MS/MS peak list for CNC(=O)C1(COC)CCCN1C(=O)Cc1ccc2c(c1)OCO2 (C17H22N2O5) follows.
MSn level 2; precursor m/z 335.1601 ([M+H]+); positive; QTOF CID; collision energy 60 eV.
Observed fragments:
+++ [> 30 %]: 82.065 [C5H8N+]; 114.092 [C6H12NO+]; 135.045 [C8H7O2+]
++ [5–30 %]: 67.042 [C4H5N+]; 77.039 [C6H5+]; 79.054 [C6H7+]; 80.050 [C5H6N+]; 85.065 [C5H9O+]; 86.060 [C4H8NO+]; 105.034 [C7H5O+]
+ [≤ 5 %]: 84.081 [C5H10N+]; 100.076 [C5H10NO+]; 110.060 [C6H8NO+]
Collision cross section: 174.9
